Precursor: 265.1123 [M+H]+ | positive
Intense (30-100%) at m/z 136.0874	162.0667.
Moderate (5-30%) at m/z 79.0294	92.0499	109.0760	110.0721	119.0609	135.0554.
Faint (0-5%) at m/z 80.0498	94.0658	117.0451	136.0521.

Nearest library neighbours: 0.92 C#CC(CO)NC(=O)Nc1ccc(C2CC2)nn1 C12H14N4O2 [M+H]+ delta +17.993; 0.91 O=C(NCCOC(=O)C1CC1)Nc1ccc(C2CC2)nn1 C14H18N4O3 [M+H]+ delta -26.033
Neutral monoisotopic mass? 264.1045
Q: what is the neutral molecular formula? C12H16N4OS
Key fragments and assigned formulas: 162.0667 C8H8N3O+, 136.0874 C7H10N3+, 136.0521 C6H6N3O+, 119.0609 C7H7N2+, 117.0451 C7H5N2+, 80.0498 C5H6N+, 79.0294 C4H3N2+
Connectivity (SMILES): c1(C2CC2)ccc(NC(=O)NCC2CSC2)nn1
Which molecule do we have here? 1-(6-cyclopropylpyridazin-3-yl)-3-[(thietan-3-yl)methyl]urea
Instrument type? Bruker timsTOF Pro 2
CE: 40 eV
CCS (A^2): 164.9
